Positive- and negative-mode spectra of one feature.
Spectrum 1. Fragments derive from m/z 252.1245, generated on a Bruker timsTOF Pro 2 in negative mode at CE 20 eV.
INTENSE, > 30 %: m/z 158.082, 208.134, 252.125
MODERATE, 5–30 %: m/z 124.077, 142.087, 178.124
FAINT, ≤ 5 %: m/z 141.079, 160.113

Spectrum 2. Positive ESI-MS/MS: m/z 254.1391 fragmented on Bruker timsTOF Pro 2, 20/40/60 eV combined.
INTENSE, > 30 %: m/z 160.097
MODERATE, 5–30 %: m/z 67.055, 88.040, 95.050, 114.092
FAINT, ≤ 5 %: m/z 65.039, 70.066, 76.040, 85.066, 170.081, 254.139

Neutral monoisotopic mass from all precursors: 253.1318 from 252.1245 as [M-H]-; 253.1318 from 254.1391 as [M+H]+.
1. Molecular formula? C13H19NO4
2. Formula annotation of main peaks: from the [M+H]+ precursor, 160.097 C7H14NO3+, 114.092 C6H12NO+, 95.050 C6H7O+, 88.040 C3H6NO2+, 67.055 C5H7+
3. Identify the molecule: 2-[1-(cyclopent-3-en-1-yl)-N-(oxan-4-yl)formamido]acetic acid
4. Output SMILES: O=C(O)CN(C(=O)C1CC=CC1)C1CCOCC1
